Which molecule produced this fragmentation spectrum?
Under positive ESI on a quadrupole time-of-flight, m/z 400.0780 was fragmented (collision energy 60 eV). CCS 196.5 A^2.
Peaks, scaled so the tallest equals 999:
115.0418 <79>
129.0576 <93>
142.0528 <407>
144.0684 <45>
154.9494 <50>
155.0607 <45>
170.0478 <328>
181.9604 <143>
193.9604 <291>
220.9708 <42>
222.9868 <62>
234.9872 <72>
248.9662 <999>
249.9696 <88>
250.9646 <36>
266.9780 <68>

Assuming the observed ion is [M+H]+, M is 400.0780 - 1.0073 = 399.0707 Da.
Allowing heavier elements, C18H18BrN5O fits at +3.1 ppm (RDBE 12).
Breaking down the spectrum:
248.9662 C10H6BrN2O+, loss of C8H13N3
222.9868 C9H8BrN2+, loss of C9H11N3O
170.0478 C8H4N5+, loss of C10H15BrO
154.9494 C6H4Br+, loss of C12H15N5O
142.0528 C9H6N2+, loss of C9H13BrN3O
Fragments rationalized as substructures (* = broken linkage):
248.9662 *C(=O)c1cn(-c2ccc(Br)cc2)cn1
222.9868 *c1cn(-c2ccc(Br)cc2)cn1
154.9494 *c1ccc(Br)cc1
142.0528 *c1ccc(-n2cnc(*)c2)cc1
The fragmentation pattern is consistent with Cc1cnn(CC2CC2)c1NC(=O)c1cn(-c2ccc(Br)cc2)cn1, formula C18H18BrN5O.
